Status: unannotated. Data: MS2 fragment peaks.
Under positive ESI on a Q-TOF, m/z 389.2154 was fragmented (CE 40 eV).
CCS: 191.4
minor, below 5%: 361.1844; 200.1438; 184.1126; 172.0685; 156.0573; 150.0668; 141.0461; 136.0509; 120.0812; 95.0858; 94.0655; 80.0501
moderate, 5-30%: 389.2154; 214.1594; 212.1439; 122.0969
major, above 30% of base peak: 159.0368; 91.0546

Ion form [M+H]+; neutral M computed as 389.2154 - 1.0073 = 388.2081.
My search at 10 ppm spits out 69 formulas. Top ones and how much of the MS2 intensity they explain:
C16H24N10O2 -0.6 ppm, 100%
C21H26F2N4O +1.7 ppm, 100%
C13H25FN10O3 -3.6 ppm, 99%
Both C21H26F2N4O and C16H24N10O2 annotate the same product ions, yet the formula is C21H26F2N4O (+1.7 ppm, RDBE 10).
Diagnostic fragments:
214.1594 C15H20N+, loss of C6H7F2N3O
212.1439 C15H18N+, loss of C6H9F2N3O
159.0368 C6H5F2N2O+, loss of C15H22N2
122.0969 C8H12N+, loss of C13H15F2N3O
120.0812 C8H10N+, loss of C13H17F2N3O
94.0655 C6H8N+, loss of C15H19F2N3O
91.0546 C7H7+, loss of C14H20F2N4O; benzyl/tropylium
Compound: N-({6-benzyl-6-azaspiro[3.4]octan-8-yl}methyl)-3-(difluoromethyl)-1-methyl-1H-pyrazole-4-carboxamide. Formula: C21H26F2N4O. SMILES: Cn1cc(C(=O)NCC2CN(Cc3ccccc3)CC23CCC3)c(C(F)F)n1.
